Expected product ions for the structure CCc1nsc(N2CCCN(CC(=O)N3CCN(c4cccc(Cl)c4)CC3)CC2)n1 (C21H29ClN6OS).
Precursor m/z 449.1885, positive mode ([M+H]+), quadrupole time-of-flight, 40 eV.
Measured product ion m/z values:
70.0647  15 = C4H8N+ | 96.0809  7 = C6H10N+ | 111.0919  5 = C6H11N2+ | 115.0323  4 = C4H7N2S+ | 127.0329  4 = C5H7N2S+ | 156.0593  17 = C6H10N3S+ | 168.0590  2 = C7H10N3S+ | 170.0751  35 = C7H12N3S+ | 180.0593  15 = C8H10N3S+ | 182.0750  41 = C8H12N3S+ | 225.1172  100 = C10H17N4S+ | 449.1895  4 = C21H30ClN6OS+
CCS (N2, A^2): 211.1
